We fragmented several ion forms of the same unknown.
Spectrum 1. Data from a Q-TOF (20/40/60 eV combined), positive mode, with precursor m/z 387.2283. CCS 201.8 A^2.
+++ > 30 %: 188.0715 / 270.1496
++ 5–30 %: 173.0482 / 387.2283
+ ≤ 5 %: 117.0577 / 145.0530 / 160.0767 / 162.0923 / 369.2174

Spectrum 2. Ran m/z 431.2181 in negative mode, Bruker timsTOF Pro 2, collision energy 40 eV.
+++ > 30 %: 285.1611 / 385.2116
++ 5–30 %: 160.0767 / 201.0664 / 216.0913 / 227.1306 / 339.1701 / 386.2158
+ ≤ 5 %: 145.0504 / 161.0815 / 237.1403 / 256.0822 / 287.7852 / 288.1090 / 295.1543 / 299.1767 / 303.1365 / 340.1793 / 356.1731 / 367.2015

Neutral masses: 386.2210 from 387.2283 as [M+H]+, 386.2199 from 431.2181 as [M+HCOO]-.
FORMULA	C22H30N2O4
FRAGMENTS	from the [M+HCOO]- precursor, 385.2116 C22H29N2O4-, 339.1701 C20H23N2O3-, 285.1611 C17H21N2O2-, 201.0664 C11H9N2O2-, 160.0767 C10H10NO-
SMILES	COc1ccc2c(c1)c(C(=O)NCC1(O)CCOC1)c(C)n2C1CCCCC1
